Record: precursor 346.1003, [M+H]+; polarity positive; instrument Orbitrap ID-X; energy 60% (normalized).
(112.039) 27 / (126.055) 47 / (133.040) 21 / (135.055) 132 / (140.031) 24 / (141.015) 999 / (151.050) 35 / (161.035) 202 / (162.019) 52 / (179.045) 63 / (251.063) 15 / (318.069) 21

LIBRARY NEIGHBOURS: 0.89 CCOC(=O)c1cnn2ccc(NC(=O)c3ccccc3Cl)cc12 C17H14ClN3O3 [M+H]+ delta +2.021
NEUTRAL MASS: 345.0925
CANDIDATE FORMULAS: C17H13F2N3O3 (+1.5 ppm), C10H20ClN3O8 (-2.5 ppm), C16H18ClF2NO3 (-3.8 ppm); 42 CHNOPSFCl formulas within 5 ppm
FORMULA: C17H13F2N3O3
FRAGMENTS: 161.035 C8H5N2O2+, 141.015 C7H3F2O+, 135.055 C7H7N2O+
RDBE: 12
SMILES: CCOC(=O)c1cnn2ccc(NC(=O)c3c(F)cccc3F)cc12
